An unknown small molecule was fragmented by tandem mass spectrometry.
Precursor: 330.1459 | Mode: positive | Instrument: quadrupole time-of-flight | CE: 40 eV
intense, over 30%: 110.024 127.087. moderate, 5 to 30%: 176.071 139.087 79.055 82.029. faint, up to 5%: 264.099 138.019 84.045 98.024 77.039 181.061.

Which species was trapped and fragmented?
[M+H]+
Suggest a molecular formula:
C17H19N3O4
Structure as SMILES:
Cc1cc(CN(C)C(=O)CN2C(=O)C3C4C=CC(C4)C3C2=O)no1
